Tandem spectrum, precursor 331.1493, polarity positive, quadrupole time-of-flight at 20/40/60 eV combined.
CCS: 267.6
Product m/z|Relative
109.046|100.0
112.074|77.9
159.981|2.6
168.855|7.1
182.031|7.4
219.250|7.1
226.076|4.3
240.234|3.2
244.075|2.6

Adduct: [M+NH4]+. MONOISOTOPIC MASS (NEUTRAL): 313.1148. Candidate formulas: C9H20ClN5O5 (+0.6 ppm), C15H20FNO3S (+2.2 ppm), C12H18F3NO5 (+5.6 ppm), C18H19NO2S (+5.8 ppm), C9H21Cl2N7O (-9.5 ppm); 38 CHNOPSFCl formulas within 10 ppm. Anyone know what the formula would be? C15H20FNO3S. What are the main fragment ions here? 112.074 C6H10NO+, 109.046 C7H6F+. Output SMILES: Cc1cc(S(=O)(=O)N(CC2CCOC2)C2CC2)ccc1F.
